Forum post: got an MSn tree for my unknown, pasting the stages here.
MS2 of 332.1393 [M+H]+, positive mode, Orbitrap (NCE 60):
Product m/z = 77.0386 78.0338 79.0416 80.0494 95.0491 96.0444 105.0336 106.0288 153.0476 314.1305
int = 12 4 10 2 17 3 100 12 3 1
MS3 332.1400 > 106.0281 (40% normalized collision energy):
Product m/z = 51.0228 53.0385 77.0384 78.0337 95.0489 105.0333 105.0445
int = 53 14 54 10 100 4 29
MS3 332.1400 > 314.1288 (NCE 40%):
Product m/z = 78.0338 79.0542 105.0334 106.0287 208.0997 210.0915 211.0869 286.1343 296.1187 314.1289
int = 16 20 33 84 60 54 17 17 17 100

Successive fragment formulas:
C20H18N3O2+ -(C14H14N2O)-> C6H4NO+
C20H18N3O2+ -(H2O)-> C20H16N3O+
From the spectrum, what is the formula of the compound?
C20H17N3O2
What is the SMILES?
c1(C)cc(NC(=O)c2ccncc2)ccc1NC(=O)c1ccccc1
Name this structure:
N-[4-(benzoylamino)-3-methylphenyl]isonicotinamide
